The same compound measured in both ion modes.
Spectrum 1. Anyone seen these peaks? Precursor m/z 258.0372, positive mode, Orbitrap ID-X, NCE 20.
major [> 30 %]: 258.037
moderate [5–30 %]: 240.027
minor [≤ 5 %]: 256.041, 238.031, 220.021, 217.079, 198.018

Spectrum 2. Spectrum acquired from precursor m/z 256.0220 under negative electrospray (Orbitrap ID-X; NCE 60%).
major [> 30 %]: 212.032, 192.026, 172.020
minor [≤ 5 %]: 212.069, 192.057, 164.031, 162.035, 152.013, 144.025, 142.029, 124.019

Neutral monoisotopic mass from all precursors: 257.0299 from 258.0372 as [M+H]+; 257.0293 from 256.0220 as [M-H]-.
Question: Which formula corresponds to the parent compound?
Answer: C11H6F3NO3
Question: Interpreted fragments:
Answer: from the [M-H]- precursor, 212.032 C10H5F3NO-, 192.026 C10H4F2NO-, 172.020 C10H3FNO-
Question: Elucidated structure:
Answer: O=C(O)c1c[nH]c2c(C(F)(F)F)cccc2c1=O
